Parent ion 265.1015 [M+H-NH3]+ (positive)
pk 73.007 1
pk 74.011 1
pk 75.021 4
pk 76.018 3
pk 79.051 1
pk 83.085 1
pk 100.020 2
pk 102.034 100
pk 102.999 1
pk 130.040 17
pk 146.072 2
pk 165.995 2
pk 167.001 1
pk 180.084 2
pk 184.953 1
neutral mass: 281.1198
candidate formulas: C18H16FNO (-2.9 ppm), C12H24ClNO2S (-3.0 ppm), C13H19N3O2S (+3.5 ppm), C8H20ClN7S (+6.5 ppm), C8H17F2N7S (-9.4 ppm); 21 CHNOPSFCl formulas within 10 ppm
formula: C13H19N3O2S
smiles: CCC(N)(CC)CNS(=O)(=O)c1cccc(C#N)c1
instrument: Bruker timsTOF Pro 2
collision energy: 40 eV
ccs: 161.9
